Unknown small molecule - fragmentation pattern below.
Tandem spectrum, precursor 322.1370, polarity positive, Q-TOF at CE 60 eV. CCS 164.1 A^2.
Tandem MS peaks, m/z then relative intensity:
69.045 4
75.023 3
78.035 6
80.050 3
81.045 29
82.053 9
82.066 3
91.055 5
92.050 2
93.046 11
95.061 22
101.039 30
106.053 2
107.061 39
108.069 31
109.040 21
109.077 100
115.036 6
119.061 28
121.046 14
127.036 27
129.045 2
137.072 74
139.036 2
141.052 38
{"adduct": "[M+H]+", "formula": "C16H17F2N3O2", "smiles": "O=C(CCc1cccc(F)c1F)NC1(c2ncc[nH]2)CCOC1"}
